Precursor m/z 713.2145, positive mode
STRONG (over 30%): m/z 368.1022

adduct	[2M+Na]+
formula	C17H16FN3O4
fragments	368.1022 C17H16FN3NaO4+
rdbe	11
smiles	CN(Cc1ccco1)C(=O)Cn1c(Cc2ccc(F)cc2)noc1=O
instrument	Bruker timsTOF Pro 2
collision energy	stepped 20/40/60 eV
ccs	244.0
